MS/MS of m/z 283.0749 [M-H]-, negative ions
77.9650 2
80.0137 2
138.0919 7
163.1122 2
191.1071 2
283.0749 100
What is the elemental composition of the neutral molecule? C12H16N2O4S. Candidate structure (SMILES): O=C(NS(=O)(=O)Cc1ccon1)C1CC2CCC1C2. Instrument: Orbitrap ID-X. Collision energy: NCE 20%.
